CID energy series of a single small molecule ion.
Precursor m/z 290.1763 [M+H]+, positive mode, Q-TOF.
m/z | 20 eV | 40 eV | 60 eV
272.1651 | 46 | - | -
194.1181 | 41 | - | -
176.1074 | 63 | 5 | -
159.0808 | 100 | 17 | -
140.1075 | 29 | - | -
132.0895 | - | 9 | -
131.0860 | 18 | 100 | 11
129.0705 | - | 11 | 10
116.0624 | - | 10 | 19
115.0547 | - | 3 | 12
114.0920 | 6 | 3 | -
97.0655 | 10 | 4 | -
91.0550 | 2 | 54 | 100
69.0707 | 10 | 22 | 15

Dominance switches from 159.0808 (C11H11O+) to 91.0550 (C7H7+) across the collision energy range.
{"formula": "C17H23NO3", "smiles": "CC(NC(=O)C1CCCC1)C(Cc1ccccc1)C(=O)O"}
